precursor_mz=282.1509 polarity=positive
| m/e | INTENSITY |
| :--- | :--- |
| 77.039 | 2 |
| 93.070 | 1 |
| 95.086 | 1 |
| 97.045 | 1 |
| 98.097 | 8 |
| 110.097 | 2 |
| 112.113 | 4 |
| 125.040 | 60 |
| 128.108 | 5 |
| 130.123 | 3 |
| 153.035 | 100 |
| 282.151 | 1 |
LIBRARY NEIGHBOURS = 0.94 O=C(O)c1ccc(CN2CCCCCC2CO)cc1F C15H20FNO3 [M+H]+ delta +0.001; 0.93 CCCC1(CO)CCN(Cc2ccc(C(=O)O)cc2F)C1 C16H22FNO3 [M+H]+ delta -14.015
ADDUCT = [M+H]+
FORMULA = C15H20FNO3
FRAGMENTS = 153.035 C8H6FO2+; 125.040 C7H6FO+; 98.097 C6H12N+
NAME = 3-fluoro-4-{[2-(hydroxymethyl)azepan-1-yl]methyl}benzoic acid
SMILES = O=C(O)c1ccc(CN2CCCCCC2CO)c(F)c1
INSTRUMENT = Bruker timsTOF Pro 2
COLLISION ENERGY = 40 eV
CCS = 163.9
